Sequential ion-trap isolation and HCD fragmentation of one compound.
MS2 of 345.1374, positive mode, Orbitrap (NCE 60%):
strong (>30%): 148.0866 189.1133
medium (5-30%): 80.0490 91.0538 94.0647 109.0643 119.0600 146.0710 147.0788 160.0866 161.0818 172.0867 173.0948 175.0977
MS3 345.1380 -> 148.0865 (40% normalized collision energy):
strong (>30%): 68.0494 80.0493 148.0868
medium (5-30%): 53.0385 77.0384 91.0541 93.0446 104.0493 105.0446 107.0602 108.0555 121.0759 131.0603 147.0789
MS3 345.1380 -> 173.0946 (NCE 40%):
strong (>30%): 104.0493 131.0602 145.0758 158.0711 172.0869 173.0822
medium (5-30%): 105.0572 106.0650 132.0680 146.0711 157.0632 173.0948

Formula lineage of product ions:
C17H21N4O2S+ -(C9H11NO2S)-> C8H10N3+
C17H21N4O2S+ -(C7H10NO2S)-> C10H11N3+
Adduct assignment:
[M+H]+
Top-ranked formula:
C17H20N4O2S
Enter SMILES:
Cc1cccc(S(=O)(=O)NCCCc2cnc3cc(C)nn3c2)c1
